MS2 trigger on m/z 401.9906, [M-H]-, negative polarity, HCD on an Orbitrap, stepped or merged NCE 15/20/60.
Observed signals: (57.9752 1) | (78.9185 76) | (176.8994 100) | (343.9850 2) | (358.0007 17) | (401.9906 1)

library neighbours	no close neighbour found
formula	C17H14BrN3O2S
class	Azoles / Triazoles
name	Lesinurad
smiles	c1ccc2c(-n3c(Br)nnc3SCC(=O)O)ccc(C3CC3)c2c1
